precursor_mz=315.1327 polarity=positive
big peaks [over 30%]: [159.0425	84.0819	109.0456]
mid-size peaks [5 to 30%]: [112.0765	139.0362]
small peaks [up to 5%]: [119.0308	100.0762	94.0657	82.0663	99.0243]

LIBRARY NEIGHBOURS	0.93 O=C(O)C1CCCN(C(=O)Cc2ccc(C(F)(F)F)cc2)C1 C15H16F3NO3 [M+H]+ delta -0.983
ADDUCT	[M+H]+
FORMULA	C15H17F3N2O2
FRAGMENTS	159.0425 C8H6F3+, 112.0765 C6H10NO+, 84.0819 C5H10N+
DIAGNOSTIC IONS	84.0819 = tetrahydropyridinium (piperidine type)
RDBE	7
NAME	1-{2-[3-(trifluoromethyl)phenyl]acetyl}piperidine-3-carboxamide
SMILES	O=C(N)C1CCCN(C(=O)Cc2cccc(C(F)(F)F)c2)C1
INSTRUMENT	Bruker timsTOF Pro 2
COLLISION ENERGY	60 eV
